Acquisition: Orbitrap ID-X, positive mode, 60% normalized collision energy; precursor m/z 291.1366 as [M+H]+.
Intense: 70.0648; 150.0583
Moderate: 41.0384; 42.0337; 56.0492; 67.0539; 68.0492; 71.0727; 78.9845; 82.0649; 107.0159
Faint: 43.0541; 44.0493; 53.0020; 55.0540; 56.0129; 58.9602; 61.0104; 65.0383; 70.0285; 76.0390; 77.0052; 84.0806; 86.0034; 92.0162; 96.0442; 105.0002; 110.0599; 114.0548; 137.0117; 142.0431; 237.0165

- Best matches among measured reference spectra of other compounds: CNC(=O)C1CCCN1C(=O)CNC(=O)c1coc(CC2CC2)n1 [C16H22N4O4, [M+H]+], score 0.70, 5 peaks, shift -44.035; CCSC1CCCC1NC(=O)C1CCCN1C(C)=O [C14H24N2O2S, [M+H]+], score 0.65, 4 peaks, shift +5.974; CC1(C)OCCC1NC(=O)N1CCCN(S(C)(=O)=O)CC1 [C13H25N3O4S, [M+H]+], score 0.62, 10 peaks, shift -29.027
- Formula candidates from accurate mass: C13H15FN6O (+0.6 ppm), C12H22N2O4S (-2.4 ppm), C14H23ClO4 (+2.9 ppm); 13 CHNOPSFCl formulas within 5 ppm
- Which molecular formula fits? C12H22N2O4S
- What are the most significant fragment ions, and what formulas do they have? 150.0583 C5H12NO2S+; 71.0727 C4H9N+; 70.0648 C4H8N+; 67.0539 C5H7+; 41.0384 C3H5+
- Best-matching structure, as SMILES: C(=O)(NCC1(OC)CCC1)N1CCS(=O)(=O)CC1C
